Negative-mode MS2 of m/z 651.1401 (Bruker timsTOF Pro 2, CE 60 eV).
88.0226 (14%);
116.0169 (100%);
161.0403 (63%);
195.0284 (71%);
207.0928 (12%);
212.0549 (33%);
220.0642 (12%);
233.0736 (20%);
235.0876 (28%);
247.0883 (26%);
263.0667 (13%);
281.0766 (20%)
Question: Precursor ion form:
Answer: [2M-H]-
Question: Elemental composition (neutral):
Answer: C14H15FN2O4S
Question: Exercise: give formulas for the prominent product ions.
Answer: 281.0766 C13H14FN2O2S-, 88.0226 C3H6NS-
Question: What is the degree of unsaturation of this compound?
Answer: 8
Question: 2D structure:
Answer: CC(NC(=O)CN1CSCC1=O)(C(=O)O)c1ccc(F)cc1
